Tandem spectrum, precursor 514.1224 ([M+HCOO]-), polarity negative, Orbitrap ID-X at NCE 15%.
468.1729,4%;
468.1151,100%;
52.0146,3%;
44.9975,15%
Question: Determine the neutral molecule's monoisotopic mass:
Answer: 469.1242
Question: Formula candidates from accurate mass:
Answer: C22H23N5O3S2 (-0.1 ppm), C14H25ClFN9O2S2 (-0.7 ppm), C20H25FN3O5PS (+1.2 ppm), C16H23Cl2F6N5 (+1.5 ppm); 163 CHNOPSFCl formulas within 5 ppm
Question: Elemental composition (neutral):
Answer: C22H23N5O3S2
Question: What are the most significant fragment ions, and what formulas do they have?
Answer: 468.1151 C22H22N5O3S2-
Question: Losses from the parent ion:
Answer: CH2O2 (formic acid from the adduct) to 468.1151
Question: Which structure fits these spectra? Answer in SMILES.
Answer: O=C(CCCc1c[nH]c2ccccc12)N1CCN(S(=O)(=O)c2cccc3nsnc23)CC1
Question: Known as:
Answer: 1-[4-(2,1,3-benzothiadiazol-4-ylsulfonyl)piperazin-1-yl]-4-(1H-indol-3-yl)butan-1-one
